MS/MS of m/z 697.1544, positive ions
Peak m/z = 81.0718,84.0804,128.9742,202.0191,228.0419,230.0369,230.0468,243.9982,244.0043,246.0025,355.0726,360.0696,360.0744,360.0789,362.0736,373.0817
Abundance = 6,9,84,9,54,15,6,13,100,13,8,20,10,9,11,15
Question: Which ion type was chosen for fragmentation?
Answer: [2M+Na]+
Question: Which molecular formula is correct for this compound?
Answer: C15H16ClN3O4
Question: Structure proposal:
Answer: CC1OCCN(C(=O)c2ccoc2Cl)C1c1nc(C2CC2)no1
Question: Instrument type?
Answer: Bruker timsTOF Pro 2
Question: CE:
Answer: 60 eV
Question: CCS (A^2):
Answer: 247.4
